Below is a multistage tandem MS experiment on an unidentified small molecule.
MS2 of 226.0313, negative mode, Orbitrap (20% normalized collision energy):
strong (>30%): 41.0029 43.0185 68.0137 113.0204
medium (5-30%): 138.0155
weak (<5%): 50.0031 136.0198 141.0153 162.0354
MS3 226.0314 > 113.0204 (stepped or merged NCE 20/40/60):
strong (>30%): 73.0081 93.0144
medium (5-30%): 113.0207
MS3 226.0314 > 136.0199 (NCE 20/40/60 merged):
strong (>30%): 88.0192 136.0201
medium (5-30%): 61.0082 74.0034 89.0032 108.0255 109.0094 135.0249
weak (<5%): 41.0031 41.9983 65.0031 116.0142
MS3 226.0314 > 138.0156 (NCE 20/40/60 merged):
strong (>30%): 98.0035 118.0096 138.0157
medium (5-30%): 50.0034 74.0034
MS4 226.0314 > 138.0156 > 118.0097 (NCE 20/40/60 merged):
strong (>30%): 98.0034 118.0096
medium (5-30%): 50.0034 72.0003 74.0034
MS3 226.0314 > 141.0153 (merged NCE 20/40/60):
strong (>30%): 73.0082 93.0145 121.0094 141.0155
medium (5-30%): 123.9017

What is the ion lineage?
C10H6F2NO3- -(C4H3NO3)-> C6H3F2-
C10H6F2NO3- -(C3H3FO2)-> C7H3FNO-
C10H6F2NO3- -(C3H4O3)-> C7H2F2N- -(FH)-> C7HFN-
C10H6F2NO3- -(C3H3NO2)-> C7H3F2O-
adduct: [M-H]-
formula: C10H7F2NO3
smiles: O=C(O)C1CC(c2cc(F)ccc2F)=NO1
